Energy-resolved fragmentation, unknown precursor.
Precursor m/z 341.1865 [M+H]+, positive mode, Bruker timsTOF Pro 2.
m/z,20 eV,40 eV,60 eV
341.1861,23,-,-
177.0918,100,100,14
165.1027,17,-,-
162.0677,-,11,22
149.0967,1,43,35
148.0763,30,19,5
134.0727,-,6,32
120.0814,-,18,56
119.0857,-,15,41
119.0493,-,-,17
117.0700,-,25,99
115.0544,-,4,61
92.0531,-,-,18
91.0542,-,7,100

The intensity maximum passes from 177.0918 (C11H13O2+) at low energy to 91.0542 (C7H7+) at high energy.
1. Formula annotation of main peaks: 177.0918 C11H13O2+, 165.1027 C9H13N2O+, 162.0677 C10H10O2+, 149.0967 C10H13O+, 148.0763 C9H10NO+, 134.0727 C9H10O+, 120.0814 C8H10N+, 119.0857 C9H11+
2. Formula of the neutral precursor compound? C20H24N2O3
3. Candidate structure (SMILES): COc1cc(C)cc2c1OCCC2NC(=O)CCCc1ccccn1
